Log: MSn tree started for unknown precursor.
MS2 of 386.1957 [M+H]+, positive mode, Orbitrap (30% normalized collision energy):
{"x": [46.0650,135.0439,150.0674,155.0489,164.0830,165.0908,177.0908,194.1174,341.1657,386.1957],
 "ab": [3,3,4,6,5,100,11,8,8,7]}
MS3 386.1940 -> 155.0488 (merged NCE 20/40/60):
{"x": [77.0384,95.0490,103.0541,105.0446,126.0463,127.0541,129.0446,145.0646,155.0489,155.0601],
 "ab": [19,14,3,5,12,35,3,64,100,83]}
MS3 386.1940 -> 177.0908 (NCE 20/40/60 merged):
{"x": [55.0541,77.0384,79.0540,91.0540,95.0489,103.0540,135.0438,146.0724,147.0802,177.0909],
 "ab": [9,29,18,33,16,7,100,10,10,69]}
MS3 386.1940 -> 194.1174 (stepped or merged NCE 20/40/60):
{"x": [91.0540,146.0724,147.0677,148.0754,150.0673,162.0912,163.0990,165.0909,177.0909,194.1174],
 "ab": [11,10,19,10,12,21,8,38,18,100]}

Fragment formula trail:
C22H28NO5+ -(C11H21NO4)-> C11H7O+
C22H28NO5+ -(C11H15NO3)-> C11H13O2+
C22H28NO5+ -(C11H12O3)-> C11H16NO2+
- Which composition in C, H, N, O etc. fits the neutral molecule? C22H27NO5
- Connectivity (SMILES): COc1ccc(CCNC(=O)COc2cccc3c2OC(C)(C)C3)cc1OC
